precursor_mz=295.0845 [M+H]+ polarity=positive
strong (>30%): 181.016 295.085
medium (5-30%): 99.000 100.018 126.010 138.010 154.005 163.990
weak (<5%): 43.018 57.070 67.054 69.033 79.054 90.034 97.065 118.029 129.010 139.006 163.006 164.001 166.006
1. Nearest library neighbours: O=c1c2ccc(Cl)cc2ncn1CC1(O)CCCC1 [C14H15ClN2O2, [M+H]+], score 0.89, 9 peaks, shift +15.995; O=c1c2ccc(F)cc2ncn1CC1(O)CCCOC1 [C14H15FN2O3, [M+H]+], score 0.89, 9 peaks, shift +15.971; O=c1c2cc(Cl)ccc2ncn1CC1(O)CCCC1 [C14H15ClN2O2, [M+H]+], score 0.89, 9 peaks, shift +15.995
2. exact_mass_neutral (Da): 294.0771
3. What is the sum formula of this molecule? C14H15ClN2O3
4. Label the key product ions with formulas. 181.016 C8H6ClN2O+; 163.990 C8H3ClNO+; 163.006 C8H4ClN2+
5. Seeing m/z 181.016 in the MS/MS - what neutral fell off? C6H10O2
6. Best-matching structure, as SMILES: O=c1c2ccc(Cl)cc2ncn1CC1(O)CCCOC1
7. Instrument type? Orbitrap ID-X, MSn scans merged into one pseudo-MS2
8. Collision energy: NCE 15/20/40/60 merged
